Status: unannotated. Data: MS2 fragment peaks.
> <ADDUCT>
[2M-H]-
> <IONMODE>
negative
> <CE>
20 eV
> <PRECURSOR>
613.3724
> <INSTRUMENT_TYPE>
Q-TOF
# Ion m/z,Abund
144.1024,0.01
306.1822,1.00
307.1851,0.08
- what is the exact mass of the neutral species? 307.1896
- Precursor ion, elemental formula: C32H49N6O6-
- Fragment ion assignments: 306.1822 C16H24N3O3-
- Formula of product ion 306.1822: C16H24N3O3-
- Neutral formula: C16H25N3O3
- rdbe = 6
- Functional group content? carboxylic acid, amide, pyrazole
- Which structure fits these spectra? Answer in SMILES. CC(C)(C)CN(CC(=O)O)C(=O)Cc1cnn2c1CCCC2
